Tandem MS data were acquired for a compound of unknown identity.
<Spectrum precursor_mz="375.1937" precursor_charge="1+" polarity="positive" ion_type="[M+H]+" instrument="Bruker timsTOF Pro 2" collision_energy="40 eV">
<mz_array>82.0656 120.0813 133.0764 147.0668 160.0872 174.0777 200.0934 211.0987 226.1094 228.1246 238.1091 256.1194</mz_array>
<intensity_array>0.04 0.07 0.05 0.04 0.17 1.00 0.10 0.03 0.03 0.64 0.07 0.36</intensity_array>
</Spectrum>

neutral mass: 374.1855
formula: C21H22N6O
groups: amide; aniline nitrogen; benzene ring; piperidine; pyrazole
smiles: O=C(C1CCN(c2cncc(-n3cccn3)n2)CC1)N1CCc2ccccc21
